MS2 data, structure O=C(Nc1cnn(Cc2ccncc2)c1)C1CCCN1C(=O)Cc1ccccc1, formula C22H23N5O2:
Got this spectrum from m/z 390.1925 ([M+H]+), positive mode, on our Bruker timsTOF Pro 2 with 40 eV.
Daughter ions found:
70.0663  1.00 C4H8N+
91.0546  0.33 C7H7+
175.0981  0.17 C9H11N4+
188.1077  0.22 C12H14NO+
216.1041  0.04
272.1505  0.06 C14H18N5O+
Ion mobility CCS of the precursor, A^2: 184.4
